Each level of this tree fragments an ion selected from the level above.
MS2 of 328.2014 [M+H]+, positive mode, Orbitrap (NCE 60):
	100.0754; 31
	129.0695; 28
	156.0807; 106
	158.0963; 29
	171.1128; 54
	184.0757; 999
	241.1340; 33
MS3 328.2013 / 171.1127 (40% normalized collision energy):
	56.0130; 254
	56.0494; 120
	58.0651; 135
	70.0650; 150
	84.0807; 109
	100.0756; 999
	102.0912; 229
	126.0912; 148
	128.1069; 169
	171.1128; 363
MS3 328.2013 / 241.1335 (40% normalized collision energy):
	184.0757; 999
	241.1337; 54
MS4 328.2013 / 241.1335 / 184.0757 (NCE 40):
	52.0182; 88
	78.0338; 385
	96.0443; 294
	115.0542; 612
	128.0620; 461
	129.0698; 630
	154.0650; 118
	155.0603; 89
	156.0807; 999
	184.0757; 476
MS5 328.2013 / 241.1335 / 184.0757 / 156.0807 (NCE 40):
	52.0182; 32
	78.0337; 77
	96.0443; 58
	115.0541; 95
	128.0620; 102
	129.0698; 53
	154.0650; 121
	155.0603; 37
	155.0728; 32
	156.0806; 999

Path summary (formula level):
C19H26N3O2+, minus C11H11N gives C8H15N2O2+
C19H26N3O2+, minus C4H9NO gives C15H17N2O+, minus C3H7N gives C12H10NO+, minus CO gives C11H10N+
1. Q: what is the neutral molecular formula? C19H25N3O2
2. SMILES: Cn1cc(-c2ccccc2)cc1C(=O)NCCCN1CCOCC1
3. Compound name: 1-METHYL-N-[3-(MORPHOLIN-4-YL)PROPYL]-4-PHENYL-1H-PYRROLE-2-CARBOXAMIDE
